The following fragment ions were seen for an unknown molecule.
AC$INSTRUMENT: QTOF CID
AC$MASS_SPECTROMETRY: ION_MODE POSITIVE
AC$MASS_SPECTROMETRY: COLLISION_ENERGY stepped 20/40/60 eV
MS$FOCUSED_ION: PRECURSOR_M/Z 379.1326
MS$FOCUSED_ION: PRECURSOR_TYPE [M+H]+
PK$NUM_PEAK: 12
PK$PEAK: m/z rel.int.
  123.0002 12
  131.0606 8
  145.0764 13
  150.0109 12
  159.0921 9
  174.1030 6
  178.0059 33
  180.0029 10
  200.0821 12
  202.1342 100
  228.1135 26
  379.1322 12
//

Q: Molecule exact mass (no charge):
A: 378.1247
Q: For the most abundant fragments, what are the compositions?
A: 228.1135 C13H14N3O+, 202.1342 C12H16N3+, 178.0059 C9H5ClNO+, 150.0109 C8H5ClN+, 145.0764 C9H9N2+
Q: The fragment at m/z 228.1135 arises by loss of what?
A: C8H6ClN
Q: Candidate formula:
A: C21H19ClN4O
Q: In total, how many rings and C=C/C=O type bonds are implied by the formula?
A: 14
Q: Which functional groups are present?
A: amide, aniline nitrogen, nitrile, benzene ring, indole, aryl chloride
Q: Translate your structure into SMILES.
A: N#Cc1ccccc1N1CCCN(C(=O)c2cc3cc(Cl)ccc3[nH]2)CC1
